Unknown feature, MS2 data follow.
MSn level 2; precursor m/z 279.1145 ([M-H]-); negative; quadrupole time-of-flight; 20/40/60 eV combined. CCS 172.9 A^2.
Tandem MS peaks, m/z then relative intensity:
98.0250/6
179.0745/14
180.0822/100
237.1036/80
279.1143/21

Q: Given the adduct [M-H]-, what is the neutral mass? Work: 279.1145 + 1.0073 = 280.1218 Da.
At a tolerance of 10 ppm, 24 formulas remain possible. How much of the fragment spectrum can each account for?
C17H16N2O2 +2.1 ppm, 100%
C7H14F2N8O2 +3.6 ppm, 93%
C10H13FN8O +7.6 ppm, 97%
Coverage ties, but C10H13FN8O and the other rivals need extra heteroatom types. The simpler C17H16N2O2 is right (+2.1 ppm; RDBE 11).
Product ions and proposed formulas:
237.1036 C15H13N2O-, loss of ketene (C2H2O)
180.0822 C13H10N-, loss of C4H5NO2
179.0745 C13H9N-, loss of C4H6NO2
98.0250 C4H4NO2-, loss of C13H11N
Pretty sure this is CC(=O)NCC(=O)Nc1ccc2c(c1)Cc1ccccc1-2 - formula checks out as C17H16N2O2.
